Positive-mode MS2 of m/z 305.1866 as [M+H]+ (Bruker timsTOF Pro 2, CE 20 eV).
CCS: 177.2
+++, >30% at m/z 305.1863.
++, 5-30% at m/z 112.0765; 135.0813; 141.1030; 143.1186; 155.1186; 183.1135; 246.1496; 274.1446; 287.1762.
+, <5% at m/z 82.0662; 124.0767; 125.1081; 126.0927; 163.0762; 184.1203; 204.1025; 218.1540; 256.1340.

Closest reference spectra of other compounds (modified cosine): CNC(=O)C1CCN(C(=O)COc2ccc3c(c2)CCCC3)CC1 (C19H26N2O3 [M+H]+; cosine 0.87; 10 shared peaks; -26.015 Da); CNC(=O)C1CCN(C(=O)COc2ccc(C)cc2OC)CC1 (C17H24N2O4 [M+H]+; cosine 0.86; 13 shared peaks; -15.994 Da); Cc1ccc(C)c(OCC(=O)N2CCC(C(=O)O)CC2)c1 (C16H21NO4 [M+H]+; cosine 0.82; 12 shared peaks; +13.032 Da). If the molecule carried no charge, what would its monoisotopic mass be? 304.1787. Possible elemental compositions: C14H25FN2O4 (-1.7 ppm), C17H24N2O3 (+2.1 ppm), C16H29ClO3 (-3.9 ppm), C11H25N6O2P (+5.5 ppm), C12H24F4N2O2 (+6.4 ppm); 15 CHNOPSFCl formulas within 10 ppm. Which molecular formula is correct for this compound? C17H24N2O3. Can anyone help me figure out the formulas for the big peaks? 287.1762 C17H23N2O2+, 274.1446 C16H20NO3+, 246.1496 C15H20NO2+, 155.1186 C8H15N2O+, 143.1186 C7H15N2O+, 141.1030 C7H13N2O+, 135.0813 C9H11O+, 112.0765 C6H10NO+. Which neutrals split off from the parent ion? H2O (water) to 287.1762, CH5N (methylamine) to 274.1446. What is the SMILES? CNC(=O)C1CCN(C(=O)COc2cccc(C)c2C)CC1.
